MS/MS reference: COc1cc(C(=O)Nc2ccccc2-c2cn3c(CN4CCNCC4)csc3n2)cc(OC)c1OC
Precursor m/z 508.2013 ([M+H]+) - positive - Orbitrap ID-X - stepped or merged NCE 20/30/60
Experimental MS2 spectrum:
m/z,int
79.054,4
81.070,2
95.049,3
109.065,3
122.036,3
124.052,4
139.075,9
152.047,12
167.071,4
185.081,6
195.065,100
508.201,5
